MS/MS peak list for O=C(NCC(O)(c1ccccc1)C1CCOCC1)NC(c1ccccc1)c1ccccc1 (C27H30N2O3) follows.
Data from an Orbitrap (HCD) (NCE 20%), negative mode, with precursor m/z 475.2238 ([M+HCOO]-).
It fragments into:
41.998 3
44.998 34
142.087 4
208.076 19
220.133 17
246.113 27
429.218 100
